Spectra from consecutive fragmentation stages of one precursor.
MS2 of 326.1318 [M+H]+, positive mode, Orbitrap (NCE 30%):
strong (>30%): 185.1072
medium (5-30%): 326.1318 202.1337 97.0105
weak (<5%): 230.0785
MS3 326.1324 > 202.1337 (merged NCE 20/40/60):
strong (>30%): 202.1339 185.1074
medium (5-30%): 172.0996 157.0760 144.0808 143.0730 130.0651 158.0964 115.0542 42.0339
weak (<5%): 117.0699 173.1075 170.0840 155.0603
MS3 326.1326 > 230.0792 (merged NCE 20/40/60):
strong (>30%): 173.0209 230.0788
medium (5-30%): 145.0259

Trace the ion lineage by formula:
C18H20N3OS+ -(C6H4OS)-> C12H16N3+
- What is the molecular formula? C18H19N3OS
- Give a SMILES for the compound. Cn1cc(-c2ccc(CCNC(=O)Cc3ccsc3)cc2)cn1
- What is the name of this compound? N-{2-[4-(1-methyl-1H-pyrazol-4-yl)phenyl]ethyl}-2-(thiophen-3-yl)acetamide
